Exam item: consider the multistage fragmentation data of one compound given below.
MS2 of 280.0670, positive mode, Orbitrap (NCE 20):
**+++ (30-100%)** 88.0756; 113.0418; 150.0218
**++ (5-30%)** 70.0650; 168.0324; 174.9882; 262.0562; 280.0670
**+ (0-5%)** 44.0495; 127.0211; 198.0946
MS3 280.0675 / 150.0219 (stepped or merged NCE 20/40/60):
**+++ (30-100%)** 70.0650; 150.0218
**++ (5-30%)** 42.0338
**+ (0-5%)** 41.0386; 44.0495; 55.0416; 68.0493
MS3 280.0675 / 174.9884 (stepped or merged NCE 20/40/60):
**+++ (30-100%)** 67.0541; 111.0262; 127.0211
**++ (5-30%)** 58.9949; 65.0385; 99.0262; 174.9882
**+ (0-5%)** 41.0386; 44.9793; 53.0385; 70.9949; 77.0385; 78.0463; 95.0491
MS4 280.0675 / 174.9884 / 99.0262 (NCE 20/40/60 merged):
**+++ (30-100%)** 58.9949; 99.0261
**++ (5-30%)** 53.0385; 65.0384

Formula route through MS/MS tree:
C10H18NO4S2+, minus C6H10OS gives C4H8NO3S+
C10H18NO4S2+, minus C4H11NO2 gives C6H7O2S2+, minus CO2S gives C5H7S+
1. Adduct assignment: [M+H]+
2. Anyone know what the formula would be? C10H17NO4S2
3. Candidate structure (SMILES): Cc1cc(S(=O)(=O)N(CCO)CCO)sc1C
